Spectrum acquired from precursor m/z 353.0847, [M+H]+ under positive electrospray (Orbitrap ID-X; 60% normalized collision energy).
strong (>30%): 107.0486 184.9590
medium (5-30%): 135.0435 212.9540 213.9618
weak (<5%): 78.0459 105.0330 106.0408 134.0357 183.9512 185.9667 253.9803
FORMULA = C16H21BrN2O2
GROUPS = methoxy; secondary amine; nitrile; benzene ring; aryl bromide
SMILES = COc1cc(CNC2CCCCC2)cc(Br)c1OCC#N
